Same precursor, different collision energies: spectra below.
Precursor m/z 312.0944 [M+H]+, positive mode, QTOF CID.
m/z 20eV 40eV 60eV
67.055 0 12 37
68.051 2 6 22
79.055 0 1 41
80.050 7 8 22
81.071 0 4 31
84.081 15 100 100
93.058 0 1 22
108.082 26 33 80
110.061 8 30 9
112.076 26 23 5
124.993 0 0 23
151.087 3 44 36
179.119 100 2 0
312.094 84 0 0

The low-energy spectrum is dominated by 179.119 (C10H15N2O+), the high-energy spectrum by 84.081 (C5H10N+).
- Key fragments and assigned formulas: 179.119 C10H15N2O+, 151.087 C8H11N2O+, 112.076 C6H10NO+, 110.061 C6H8NO+, 108.082 C7H10N+, 93.058 C6H7N+, 84.081 C5H10N+, 81.071 C6H9+
- Give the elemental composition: C14H18ClN3OS
- Enter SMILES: O=C(Nc1ccsc1Cl)N1CCC(N2CC=CC2)CC1
- Compound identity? N-(2-chlorothiophen-3-yl)-4-(2,5-dihydro-1H-pyrrol-1-yl)piperidine-1-carboxamide
